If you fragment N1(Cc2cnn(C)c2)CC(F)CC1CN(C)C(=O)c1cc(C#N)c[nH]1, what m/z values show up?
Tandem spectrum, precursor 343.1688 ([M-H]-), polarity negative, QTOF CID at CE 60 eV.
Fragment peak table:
mass: 90.0225,91.0306,104.0384,104.0416,118.0167,146.0355,160.0512
int: 999,170,222,42,149,76,174
ion: -,C5H3N2-,-,-,-,C7H4N3O-,C8H6N3O-
CCS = 177.5
